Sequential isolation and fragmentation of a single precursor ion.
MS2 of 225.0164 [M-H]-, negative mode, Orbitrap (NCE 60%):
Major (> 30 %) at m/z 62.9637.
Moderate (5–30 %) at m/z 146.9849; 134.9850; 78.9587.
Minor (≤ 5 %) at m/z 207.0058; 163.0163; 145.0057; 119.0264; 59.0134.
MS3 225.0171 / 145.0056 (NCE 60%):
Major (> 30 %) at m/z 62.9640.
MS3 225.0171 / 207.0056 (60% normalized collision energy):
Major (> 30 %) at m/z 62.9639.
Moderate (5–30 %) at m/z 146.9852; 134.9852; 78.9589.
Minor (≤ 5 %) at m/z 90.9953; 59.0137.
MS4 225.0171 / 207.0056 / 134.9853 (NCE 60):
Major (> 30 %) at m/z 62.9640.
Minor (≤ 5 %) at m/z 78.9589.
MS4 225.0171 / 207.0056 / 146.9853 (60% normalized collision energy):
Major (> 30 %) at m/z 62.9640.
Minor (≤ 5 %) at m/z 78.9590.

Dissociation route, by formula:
C6H10O7P-, minus CH4O4 gives C5H6O3P-
C6H10O7P-, minus H2O gives C6H8O6P-, minus C3H4O2 gives C3H4O4P-
C6H10O7P-, minus H2O gives C6H8O6P-, minus C2H4O2 gives C4H4O4P-
1. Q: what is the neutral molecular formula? C6H11O7P
2. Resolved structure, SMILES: C(CC(CP(=O)(O)O)C(=O)O)C(=O)O
